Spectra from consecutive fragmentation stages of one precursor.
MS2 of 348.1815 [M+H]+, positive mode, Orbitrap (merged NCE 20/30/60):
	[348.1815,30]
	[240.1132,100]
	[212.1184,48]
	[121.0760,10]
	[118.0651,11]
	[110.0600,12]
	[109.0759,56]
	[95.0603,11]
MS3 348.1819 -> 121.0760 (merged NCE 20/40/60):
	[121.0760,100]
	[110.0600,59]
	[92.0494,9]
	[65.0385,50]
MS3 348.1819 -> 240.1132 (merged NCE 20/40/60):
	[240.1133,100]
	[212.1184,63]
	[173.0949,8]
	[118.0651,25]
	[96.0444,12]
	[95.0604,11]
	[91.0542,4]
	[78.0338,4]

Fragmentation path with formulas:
C20H22N5O+ -(C13H13N3O)-> C7H9N2+
C20H22N5O+ -(C6H8N2)-> C14H14N3O+
What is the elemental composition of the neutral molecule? C20H21N5O. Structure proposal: Cc1cccc(-c2nnc3n2CC(C(=O)Nc2cc(C)ccn2)CC3)c1.
